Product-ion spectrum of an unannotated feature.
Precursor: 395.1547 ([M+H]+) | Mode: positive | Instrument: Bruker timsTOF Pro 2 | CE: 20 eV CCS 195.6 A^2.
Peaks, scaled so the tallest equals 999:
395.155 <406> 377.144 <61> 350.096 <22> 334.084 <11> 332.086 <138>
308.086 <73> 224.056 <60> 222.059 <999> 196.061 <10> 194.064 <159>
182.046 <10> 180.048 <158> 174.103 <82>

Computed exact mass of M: 394.1463
Report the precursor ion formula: C21H23N4O2S+
Fragment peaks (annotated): 332.086 C19H14N3OS+; 222.059 C11H12NO2S+; 194.064 C10H12NOS+; 180.048 C9H10NOS+; 174.103 C10H12N3+
State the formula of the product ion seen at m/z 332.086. C19H14N3OS+
The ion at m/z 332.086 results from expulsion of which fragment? C2H9NO
Deduce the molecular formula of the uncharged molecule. C21H22N4O2S
Unsaturation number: 13
Notes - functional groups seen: amide; thioether; benzene ring; pyrazole
Annotated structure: C(Sc1ccccc1C(=O)Nc1nn(-c2ccccc2)cc1C)C(=O)N(C)C
